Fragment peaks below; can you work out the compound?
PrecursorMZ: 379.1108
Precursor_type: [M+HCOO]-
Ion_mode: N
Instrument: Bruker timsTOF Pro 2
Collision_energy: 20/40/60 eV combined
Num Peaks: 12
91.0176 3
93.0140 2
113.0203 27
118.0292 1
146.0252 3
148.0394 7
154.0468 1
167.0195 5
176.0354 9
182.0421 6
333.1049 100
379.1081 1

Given [M+HCOO]-, one obtains M = 379.1108 - 44.9982 = 334.1126 Da.
Of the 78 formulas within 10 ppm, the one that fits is C17H16F2N2O3 (-0.9 ppm, RDBE 10).
Consistent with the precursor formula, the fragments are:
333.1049 C17H15F2N2O3-, loss of formic acid from the adduct (CH2O2)
182.0421 C9H6F2NO-, loss of C9H11NO4
176.0354 C9H6NO3-, loss of C9H11F2NO2
167.0195 C8H3F2NO-, loss of C10H14NO4
148.0394 C8H6NO2-, loss of C10H11F2NO3
146.0252 C8H4NO2-, loss of C10H13F2NO3
91.0176 C6H3O-, loss of C12H14F2N2O4
Hit: 3-[(1,3-dioxaindan-5-yl)methyl]-1-[1-(3,4-difluorophenyl)ethyl]urea, C17H16F2N2O3, CC(NC(=O)NCc1ccc2c(c1)OCO2)c1ccc(F)c(F)c1
